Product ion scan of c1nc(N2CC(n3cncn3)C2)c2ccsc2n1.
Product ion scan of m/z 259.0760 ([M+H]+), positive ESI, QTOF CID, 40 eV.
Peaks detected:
110.006|0.18 119.060|0.06 122.005|0.03 129.045|0.03 130.053|0.04 135.001|0.44(C6H3N2S+) 136.022|0.12 137.017|0.28(C6H5N2S+) 146.072|0.03 150.023|0.05 152.029|0.03(C6H6N3S+) 157.063|0.09 161.018|0.03(C8H5N2S+) 162.013|0.23(C7H4N3S+) 163.033|0.35(C8H7N2S+) 164.028|0.64(C7H6N3S+) 176.029|0.05(C8H6N3S+) 189.035|0.03(C9H7N3S+) 190.043|1.00(C9H8N3S+) 192.041|0.05.
